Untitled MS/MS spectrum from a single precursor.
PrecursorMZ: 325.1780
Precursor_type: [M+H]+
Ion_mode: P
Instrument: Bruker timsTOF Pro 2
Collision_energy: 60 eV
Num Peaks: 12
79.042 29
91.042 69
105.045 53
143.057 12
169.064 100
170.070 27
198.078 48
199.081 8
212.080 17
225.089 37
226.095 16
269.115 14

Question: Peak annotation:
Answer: 269.115 C13H13N6O+, 225.089 C11H9N6+, 198.078 C10H8N5+, 79.042 C5H5N+
Question: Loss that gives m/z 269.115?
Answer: C4H8
Question: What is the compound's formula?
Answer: C17H20N6O
Question: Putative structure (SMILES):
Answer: CCOC1(CNc2ccc3nnc(-c4ccncc4)n3n2)CCC1
